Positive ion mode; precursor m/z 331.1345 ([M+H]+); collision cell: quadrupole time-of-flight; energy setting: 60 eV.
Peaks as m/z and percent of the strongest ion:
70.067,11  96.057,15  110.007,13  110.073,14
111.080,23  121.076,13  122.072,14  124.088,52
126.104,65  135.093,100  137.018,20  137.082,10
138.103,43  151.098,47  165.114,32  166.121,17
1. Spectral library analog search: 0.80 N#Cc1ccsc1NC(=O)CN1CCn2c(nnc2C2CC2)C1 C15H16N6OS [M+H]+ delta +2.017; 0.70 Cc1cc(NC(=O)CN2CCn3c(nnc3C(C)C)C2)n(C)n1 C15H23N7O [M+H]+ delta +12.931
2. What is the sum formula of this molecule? C15H18N6OS
3. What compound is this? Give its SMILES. CC(C)c1nnc2n1CCN(CC(=O)Nc1sccc1C#N)C2
